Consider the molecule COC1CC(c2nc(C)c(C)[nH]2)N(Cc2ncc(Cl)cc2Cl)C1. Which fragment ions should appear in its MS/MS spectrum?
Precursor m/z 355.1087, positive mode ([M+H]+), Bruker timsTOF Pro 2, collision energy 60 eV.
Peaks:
strong (>30%): 159.9724
medium (5-30%): 97.0766 123.9956 125.0029 147.0924 227.0148
weak (<5%): 80.0507 132.9613 147.9724
